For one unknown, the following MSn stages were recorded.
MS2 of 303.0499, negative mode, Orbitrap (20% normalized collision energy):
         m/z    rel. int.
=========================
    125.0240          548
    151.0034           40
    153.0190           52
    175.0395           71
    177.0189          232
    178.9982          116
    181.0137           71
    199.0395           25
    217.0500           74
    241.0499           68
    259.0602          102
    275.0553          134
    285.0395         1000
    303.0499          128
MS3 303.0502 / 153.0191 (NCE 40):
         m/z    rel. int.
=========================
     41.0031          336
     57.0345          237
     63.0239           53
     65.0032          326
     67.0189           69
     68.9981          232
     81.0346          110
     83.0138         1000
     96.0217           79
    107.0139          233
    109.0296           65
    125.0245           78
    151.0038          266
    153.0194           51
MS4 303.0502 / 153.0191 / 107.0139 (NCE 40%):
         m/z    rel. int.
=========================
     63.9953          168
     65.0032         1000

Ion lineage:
C15H11O7-, minus C8H6O3 gives C7H5O4-, minus CH2O2 gives C6H3O2-
Adduct: [M-H]-
Formula: C15H12O7
Class: Phenylpropanoids and polyketides > Flavonoids > Flavans
Np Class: Shikimates and Phenylpropanoids / Flavonoids / Dihydroflavonols
Name: Taxifolin
Smiles: O=C1c2c(O)cc(O)cc2OC(c2ccc(O)c(O)c2)C1O
Reported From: Silybum marianum, Pinus sylvestris, Acacia mearnsii and 126 more
